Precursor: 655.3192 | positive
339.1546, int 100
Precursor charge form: [2M+Na]+. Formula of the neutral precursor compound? C15H20N6O2. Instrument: Bruker timsTOF Pro 2. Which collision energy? 20 eV. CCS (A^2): 240.3.
